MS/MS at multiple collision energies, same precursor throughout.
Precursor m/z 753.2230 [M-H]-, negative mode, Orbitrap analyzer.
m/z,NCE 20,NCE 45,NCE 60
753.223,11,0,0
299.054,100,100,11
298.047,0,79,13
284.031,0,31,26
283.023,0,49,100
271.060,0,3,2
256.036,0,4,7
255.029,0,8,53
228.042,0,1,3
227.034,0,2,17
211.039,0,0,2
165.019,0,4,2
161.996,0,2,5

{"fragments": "298.047 C16H10O6-; 284.031 C15H8O6-; 283.023 C15H7O6-; 255.029 C14H7O5-", "formula": "C34H42O19", "class": "Flavonoid glycosides", "name": "Catharticin", "smiles": "COc1cc(O)c2c(=O)c(OC3OC(COC4OC(C)C(O)C(OC5OC(C)C(O)C(O)C5O)C4O)C(O)C(O)C3O)c(-c3ccc(O)cc3)oc2c1", "main_family": "Rhamnaceae"}
